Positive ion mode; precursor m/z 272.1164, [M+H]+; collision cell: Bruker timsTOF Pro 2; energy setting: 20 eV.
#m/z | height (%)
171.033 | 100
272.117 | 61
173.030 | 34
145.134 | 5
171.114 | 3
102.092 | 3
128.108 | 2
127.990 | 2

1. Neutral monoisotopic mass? 271.1088
2. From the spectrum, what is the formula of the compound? C12H18ClN3O2
3. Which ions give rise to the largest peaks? 171.033 C7H8ClN2O+, 145.134 C7H17N2O+
4. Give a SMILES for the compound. O1CCN(CCNC(=O)c2cc(Cl)c[nH]2)C(C)C1
